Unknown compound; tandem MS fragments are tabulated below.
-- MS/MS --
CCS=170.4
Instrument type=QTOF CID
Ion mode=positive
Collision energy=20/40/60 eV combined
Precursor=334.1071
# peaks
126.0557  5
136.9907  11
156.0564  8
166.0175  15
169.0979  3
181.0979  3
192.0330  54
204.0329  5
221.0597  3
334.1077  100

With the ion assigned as [M+H]+, the free molecule has mass 334.1071 - 1.0073 = 333.0998.
Within 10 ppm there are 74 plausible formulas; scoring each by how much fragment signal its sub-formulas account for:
C10H13F2N7O4 +0.3 ppm, 100%
C15H16ClN5O2 +1.7 ppm, 98%
C14H16N5O3P +2.2 ppm, 100%
C13H15N7O2S -2.9 ppm, 100%
Fragment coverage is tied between C15H16ClN5O2 and C10H13F2N7O4; the assignment is C15H16ClN5O2 (+1.7 ppm, RDBE 10).
Taking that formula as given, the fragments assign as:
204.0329 C10H7ClN3+, loss of C5H10N2O2
192.0330 C9H7ClN3+, loss of C6H10N2O2
181.0979 C9H13N2O2+, loss of C6H4ClN3
166.0175 C7H5ClN3+, loss of C8H12N2O2
156.0564 C9H6N3+, loss of C6H11ClN2O2
136.9907 C6H2ClN2+, loss of C9H15N3O2
126.0557 C6H8NO2+, loss of C9H9ClN4
Solution: 1-[1-(3-chloro-5-cyanopyridin-2-yl)azetidin-3-yl]-N-methyl-5-oxopyrrolidine-3-carboxamide (C15H16ClN5O2), SMILES C1(N2CC(C(=O)NC)CC2=O)CN(c2ncc(C#N)cc2Cl)C1.
